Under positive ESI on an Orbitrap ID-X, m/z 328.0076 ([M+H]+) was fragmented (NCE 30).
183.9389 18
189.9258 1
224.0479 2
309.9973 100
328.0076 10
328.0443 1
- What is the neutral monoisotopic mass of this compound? 327.0007
- Based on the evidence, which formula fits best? C15H10BrN3O
- Precursor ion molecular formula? C15H11BrN3O+
- Which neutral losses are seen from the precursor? H2O (water) to 309.9973
- Candidate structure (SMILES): O=C(Nc1cccc2cccnc12)c1cncc(Br)c1
